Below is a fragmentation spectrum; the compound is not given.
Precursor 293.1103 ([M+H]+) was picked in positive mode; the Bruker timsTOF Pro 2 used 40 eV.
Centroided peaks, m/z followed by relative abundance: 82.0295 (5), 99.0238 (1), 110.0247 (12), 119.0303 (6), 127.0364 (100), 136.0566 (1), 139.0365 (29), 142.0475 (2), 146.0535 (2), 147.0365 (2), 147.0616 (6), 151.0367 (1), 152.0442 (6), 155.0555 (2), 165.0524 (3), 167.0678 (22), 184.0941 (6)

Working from [M+H]+: M = 293.1103 - 1.0073 = 292.1030 Da.
Note: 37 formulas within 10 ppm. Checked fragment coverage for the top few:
C12H15F3N2O3 -1.6 ppm, 90%
C6H16F3N6O2P +2.0 ppm, 91%
C15H14F2N2O2 +2.4 ppm, 100%
C8H11F3N8O +7.6 ppm, 93%
The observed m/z 110.0247 matches C5H4NO2+, which is contained in C15H14F2N2O2 and absent from C8H11F3N8O.
We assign C15H14F2N2O2, which fits the MS/MS peaks best (+2.4 ppm; RDBE = 9).
Given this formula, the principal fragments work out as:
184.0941 C10H12F2N+, loss of C5H3NO2
167.0678 C10H9F2+, loss of C5H6N2O2
165.0524 C10H7F2+, loss of C5H8N2O2
152.0442 C9H6F2+, loss of C6H9N2O2
139.0365 C8H5F2+, loss of C7H10N2O2
127.0364 C7H5F2+, loss of C8H10N2O2
110.0247 C5H4NO2+, loss of C10H11F2N
Candidate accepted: O=C(Cc1ccon1)NCC1(c2ccc(F)cc2F)CC1, C15H14F2N2O2.
